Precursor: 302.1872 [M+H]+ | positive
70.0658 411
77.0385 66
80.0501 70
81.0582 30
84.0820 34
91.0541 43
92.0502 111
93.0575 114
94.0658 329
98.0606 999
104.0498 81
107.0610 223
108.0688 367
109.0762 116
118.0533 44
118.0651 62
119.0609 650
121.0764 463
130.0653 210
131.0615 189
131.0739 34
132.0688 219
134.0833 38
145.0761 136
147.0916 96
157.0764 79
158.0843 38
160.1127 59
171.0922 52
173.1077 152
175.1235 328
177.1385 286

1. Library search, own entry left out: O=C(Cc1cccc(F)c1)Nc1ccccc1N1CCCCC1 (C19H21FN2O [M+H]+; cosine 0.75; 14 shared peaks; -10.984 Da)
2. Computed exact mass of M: 301.1790
3. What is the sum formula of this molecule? C17H23N3O2
4. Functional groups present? amide; lactam; aniline nitrogen; benzene ring; piperidine
5. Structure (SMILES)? O=C1CCCC(C(=O)Nc2ccccc2N2CCCCC2)N1
6. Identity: (2R)-6-oxo-N-[2-(piperidin-1-yl)phenyl]piperidine-2-carboxamide
7. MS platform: Bruker timsTOF Pro 2
8. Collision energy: 60 eV
9. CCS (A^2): 172.4
